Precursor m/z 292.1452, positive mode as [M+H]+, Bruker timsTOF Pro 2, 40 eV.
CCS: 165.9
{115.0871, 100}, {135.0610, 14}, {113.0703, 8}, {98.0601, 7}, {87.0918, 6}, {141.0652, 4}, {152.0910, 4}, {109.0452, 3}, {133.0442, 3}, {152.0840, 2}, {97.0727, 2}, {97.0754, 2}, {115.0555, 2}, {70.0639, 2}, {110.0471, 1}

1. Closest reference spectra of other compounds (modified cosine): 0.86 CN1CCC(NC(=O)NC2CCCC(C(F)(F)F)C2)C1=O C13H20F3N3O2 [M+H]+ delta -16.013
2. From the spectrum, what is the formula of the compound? C15H18FN3O2
3. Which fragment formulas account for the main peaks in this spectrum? 135.0610 C9H8F+; 115.0871 C5H11N2O+; 113.0703 C5H9N2O+
4. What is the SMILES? CN1CCC(NC(=O)NC2CC2c2cccc(F)c2)C1=O
